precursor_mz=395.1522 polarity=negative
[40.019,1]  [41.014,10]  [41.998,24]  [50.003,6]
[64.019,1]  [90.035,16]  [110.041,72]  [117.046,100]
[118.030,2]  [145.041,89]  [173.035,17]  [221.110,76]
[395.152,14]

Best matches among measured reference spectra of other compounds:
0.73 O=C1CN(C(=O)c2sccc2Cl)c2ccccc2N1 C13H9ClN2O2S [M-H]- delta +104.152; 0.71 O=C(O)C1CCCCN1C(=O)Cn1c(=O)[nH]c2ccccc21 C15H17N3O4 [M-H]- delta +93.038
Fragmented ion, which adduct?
[M-H]-
Formulas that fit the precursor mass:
C21H21FN4O3 (-0.7 ppm), C18H27F3O4S (+3.2 ppm), C16H24N6O4S (+3.8 ppm), C11H22ClF5N8 (+4.7 ppm), C13H28N6O4S2 (-4.7 ppm); 61 CHNOPSFCl formulas within 5 ppm
Deduce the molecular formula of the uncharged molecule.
C21H21FN4O3
Peak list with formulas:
221.110 C12H14FN2O-; 173.035 C9H5N2O2-; 145.041 C8H5N2O-; 117.046 C7H5N2-; 110.041 C6H5FN-; 90.035 C6H4N-; 50.003 C3N-; 41.998 CNO-
Functional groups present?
amide; benzene ring; piperidine; imidazole; aryl fluoride
Any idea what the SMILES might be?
C1CC(C(=O)Nc2cccc(F)c2)CCN1C(=O)Cn1c(=O)[nH]c2ccccc21
MS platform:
Orbitrap ID-X, MSn scans merged into one pseudo-MS2
CE:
stepped or merged NCE 20/40/45/60
